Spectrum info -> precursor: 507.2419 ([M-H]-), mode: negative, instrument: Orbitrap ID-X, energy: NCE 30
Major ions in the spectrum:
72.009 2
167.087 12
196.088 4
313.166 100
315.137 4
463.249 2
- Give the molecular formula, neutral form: C31H32N4O3
- Determine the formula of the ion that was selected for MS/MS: C31H31N4O3-
- Label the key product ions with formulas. 313.166 C17H21N4O2-, 196.088 C12H10N3-, 167.087 C13H11-
- Structure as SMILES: Cc1cc(Cn2cnc3c2CC(C(=O)O)N(C(=O)C(c2ccccc2)c2ccccc2)C3)ccc1N(C)C
